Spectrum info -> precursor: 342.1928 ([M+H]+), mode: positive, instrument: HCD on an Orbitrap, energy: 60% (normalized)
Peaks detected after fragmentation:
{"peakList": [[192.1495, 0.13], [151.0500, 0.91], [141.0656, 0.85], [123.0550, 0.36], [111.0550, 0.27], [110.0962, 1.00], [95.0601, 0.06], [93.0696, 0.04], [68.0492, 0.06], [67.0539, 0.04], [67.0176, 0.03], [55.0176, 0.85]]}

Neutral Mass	341.1852
Fragments	192.1495 C11H18N3+, 151.0500 C7H7N2O2+, 123.0550 C6H7N2O+, 111.0550 C5H7N2O+, 110.0962 C7H12N+, 95.0601 C5H7N2+, 93.0696 C7H9+, 68.0492 C4H6N+
Formula	C18H23N5O2
Smiles	n1cc(C)cn1C1CC2CCC(C1)N2C(=O)Cn1cnc(C)cc1=O
